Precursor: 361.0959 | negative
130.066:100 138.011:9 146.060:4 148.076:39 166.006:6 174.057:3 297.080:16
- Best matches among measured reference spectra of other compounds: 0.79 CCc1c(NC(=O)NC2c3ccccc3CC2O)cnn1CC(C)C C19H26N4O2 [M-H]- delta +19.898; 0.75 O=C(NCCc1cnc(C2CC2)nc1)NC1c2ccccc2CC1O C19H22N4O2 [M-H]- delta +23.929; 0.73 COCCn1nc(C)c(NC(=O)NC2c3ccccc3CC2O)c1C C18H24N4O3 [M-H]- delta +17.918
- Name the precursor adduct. [M+HCOO]-
- Exact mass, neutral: 316.0979
- Which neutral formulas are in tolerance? C17H17ClN2O2 (-0.5 ppm), C9H19Cl2FN6O (-1.4 ppm), C12H17ClF4N2O (+3.6 ppm), C10H13F5N4O2 (+5.8 ppm), C11H22Cl2N2O4 (+6.4 ppm); 60 CHNOPSFCl formulas within 10 ppm
- Deduce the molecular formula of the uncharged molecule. C17H17ClN2O2
- Peak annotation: 297.080 C17H14ClN2O-, 166.006 C8H5ClNO-, 148.076 C9H10NO-, 138.011 C7H5ClN-, 130.066 C9H8N-
- SMILES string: c1ccc2c(c1)CC(O)C2NC(=O)NCc1cccc(Cl)c1
- Instrument: Bruker timsTOF Pro 2
- CE: 40 eV
- Collision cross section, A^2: 187.8
